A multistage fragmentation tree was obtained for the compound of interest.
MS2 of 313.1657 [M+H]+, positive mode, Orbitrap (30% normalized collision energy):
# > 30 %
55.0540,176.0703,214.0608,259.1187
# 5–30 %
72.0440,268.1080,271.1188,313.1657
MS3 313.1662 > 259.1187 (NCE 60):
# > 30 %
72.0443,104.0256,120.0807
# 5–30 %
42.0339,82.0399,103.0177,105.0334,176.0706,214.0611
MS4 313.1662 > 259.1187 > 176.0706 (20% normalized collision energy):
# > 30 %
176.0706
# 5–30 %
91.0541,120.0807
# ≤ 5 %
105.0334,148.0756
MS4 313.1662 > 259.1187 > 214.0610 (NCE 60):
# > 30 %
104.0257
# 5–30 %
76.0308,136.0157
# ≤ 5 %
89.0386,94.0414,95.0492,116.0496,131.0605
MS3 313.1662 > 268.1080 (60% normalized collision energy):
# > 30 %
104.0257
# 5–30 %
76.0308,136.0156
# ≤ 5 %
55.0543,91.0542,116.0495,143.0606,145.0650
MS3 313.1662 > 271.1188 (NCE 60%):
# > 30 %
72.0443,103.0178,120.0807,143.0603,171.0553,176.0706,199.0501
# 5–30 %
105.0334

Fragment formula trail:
C17H21N4O2+ -(C4H6)-> C13H15N4O2+ -(C3H5N3)-> C10H10NO2+
C17H21N4O2+ -(C4H6)-> C13H15N4O2+ -(C2H7N)-> C11H8N3O2+
C17H21N4O2+ -(C2H7N)-> C15H14N3O2+
C17H21N4O2+ -(C3H6)-> C14H15N4O2+
1. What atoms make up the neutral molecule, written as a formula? C17H20N4O2
2. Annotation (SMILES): CN(C)C(=O)c1ccc(C(=O)Nc2cnn(CC3CC3)c2)cc1
3. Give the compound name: N4-[1-(cyclopropylmethyl)-1H-pyrazol-4-yl]-N1,N1-dimethylbenzene-1,4-dicarboxamide
